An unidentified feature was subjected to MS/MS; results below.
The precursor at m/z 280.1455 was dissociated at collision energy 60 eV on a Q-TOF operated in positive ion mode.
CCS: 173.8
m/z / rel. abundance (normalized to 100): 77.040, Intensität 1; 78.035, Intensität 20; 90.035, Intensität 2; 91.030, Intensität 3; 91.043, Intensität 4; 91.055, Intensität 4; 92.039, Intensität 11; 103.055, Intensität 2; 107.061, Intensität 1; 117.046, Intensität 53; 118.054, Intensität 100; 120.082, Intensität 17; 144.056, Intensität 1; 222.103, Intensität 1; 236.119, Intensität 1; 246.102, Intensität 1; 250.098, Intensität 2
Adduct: [M+H]+
Precursor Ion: C17H18N3O+
Fragments: 120.082 C8H10N+, 118.054 C7H6N2+, 117.046 C7H5N2+
Diagnostic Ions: 91.055 = benzyl/tropylium
Formula: C17H17N3O
Smiles: CCc1ccc(NC(=O)c2ccc3nccn3c2)cc1C
